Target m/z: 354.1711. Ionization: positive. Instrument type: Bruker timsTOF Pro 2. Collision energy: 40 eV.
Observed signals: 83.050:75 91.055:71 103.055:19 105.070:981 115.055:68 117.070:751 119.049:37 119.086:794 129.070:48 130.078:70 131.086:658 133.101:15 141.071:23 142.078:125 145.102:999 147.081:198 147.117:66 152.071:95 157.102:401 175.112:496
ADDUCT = [M+H]+
FORMULA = C21H23NO4
SMILES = Cc1ccc(C2(C(=O)Nc3cccc4c3OCCO4)CCOCC2)cc1
NAME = N-(2,3-dihydro-1,4-benzodioxin-5-yl)-4-(4-methylphenyl)oxane-4-carboxamide
